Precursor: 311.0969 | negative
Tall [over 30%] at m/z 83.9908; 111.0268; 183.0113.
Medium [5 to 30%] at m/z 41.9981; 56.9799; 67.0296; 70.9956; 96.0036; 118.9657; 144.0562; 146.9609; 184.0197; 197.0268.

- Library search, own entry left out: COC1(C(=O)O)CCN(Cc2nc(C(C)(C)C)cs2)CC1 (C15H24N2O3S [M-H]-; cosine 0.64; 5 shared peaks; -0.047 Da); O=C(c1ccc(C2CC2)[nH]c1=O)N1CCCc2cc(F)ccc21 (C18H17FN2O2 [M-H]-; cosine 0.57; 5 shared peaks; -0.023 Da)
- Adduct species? [M-H]-
- Provide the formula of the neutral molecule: C16H16N4OS
- Give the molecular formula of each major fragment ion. 144.0562 C8H6N3-, 111.0268 C6H7S-, 96.0036 C5H4S-, 67.0296 C3H3N2-, 41.9981 CNO-
- What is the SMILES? n1(-c2ccc(CNC(=O)c3cc(C)c(C)s3)cn2)ccnc1
- Which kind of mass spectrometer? Orbitrap ID-X
- Energy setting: NCE 60
